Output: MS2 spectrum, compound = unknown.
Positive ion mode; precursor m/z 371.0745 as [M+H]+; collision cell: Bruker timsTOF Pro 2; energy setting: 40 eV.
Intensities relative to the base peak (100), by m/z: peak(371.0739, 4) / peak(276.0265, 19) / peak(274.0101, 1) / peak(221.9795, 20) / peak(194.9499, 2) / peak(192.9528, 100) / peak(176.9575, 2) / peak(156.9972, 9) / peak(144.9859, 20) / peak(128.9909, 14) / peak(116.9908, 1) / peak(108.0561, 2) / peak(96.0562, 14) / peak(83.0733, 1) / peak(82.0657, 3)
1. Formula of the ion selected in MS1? C15H17ClFN4O2S+
2. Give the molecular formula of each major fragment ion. 276.0265 C11H12ClFNO2S+; 221.9795 C7H6ClFNO2S+; 192.9528 C6H3ClFO2S+
3. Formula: C15H16ClFN4O2S
4. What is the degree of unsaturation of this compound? 9
5. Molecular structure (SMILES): O=S(=O)(c1ccc(F)cc1Cl)N1CCC(Nc2cccnn2)CC1
6. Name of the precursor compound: N-[1-(2-chloro-4-fluorobenzenesulfonyl)piperidin-4-yl]pyridazin-3-amine
